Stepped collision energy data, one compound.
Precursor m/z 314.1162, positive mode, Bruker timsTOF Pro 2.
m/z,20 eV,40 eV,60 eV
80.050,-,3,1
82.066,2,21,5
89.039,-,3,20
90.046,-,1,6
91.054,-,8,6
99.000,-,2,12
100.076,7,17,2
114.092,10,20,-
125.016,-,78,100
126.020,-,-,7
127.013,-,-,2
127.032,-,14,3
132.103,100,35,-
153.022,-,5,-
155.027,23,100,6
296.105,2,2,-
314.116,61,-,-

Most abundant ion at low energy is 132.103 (C6H14NO2+); at high energy it is 125.016 (C7H6Cl+).
Name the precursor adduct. [M+H]+
Can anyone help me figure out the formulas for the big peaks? 155.027 C8H8ClO+, 132.103 C6H14NO2+, 127.032 C7H8Cl+, 125.016 C7H6Cl+, 114.092 C6H12NO+, 100.076 C5H10NO+, 99.000 C5H4Cl+, 89.039 C7H5+
MolecularFormula: C15H20ClNO4
Elucidated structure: COc1ccc(Cl)cc1CC(=O)N1CC(OC)CC1CO
